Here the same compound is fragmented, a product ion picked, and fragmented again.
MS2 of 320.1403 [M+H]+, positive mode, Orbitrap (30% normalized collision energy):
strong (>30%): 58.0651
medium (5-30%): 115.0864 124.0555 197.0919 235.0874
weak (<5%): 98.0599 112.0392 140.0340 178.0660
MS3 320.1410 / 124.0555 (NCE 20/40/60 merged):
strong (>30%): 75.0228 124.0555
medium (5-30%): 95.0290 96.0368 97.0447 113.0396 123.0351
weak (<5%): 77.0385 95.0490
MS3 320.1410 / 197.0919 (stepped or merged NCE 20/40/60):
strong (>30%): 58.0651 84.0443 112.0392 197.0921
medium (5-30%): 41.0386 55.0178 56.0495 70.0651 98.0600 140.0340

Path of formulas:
C16H19FN3O3+, minus C9H12N2O3 gives C7H7FN+
C16H19FN3O3+, minus C7H6FN gives C9H13N2O3+
formula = C16H18FN3O3
smiles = O=C(NCC(=O)N1CCC1)C1CC(=O)N(c2ccc(F)cc2)C1
